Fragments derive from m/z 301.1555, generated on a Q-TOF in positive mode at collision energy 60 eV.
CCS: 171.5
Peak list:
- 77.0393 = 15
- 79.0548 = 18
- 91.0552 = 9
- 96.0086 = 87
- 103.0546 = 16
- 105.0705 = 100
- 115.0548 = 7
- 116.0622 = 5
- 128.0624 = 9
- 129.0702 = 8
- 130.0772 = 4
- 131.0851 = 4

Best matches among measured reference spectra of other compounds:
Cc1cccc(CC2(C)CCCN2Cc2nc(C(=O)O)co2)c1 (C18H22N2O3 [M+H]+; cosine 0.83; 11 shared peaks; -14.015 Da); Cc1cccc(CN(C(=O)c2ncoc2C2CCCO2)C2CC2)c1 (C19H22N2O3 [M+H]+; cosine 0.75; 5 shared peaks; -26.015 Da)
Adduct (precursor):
[M+H]+
Write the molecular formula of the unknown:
C17H20N2O3
Main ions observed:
129.0702 C10H9+; 128.0624 C10H8+; 105.0705 C8H9+; 103.0546 C8H7+; 96.0086 C4H2NO2+; 91.0552 C7H7+; 79.0548 C6H7+; 77.0393 C6H5+
What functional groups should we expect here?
carboxylic acid, tertiary amine, benzene ring, piperidine
Structure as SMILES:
Cc1ccc(C2CCCCN2Cc2nc(C(=O)O)co2)cc1
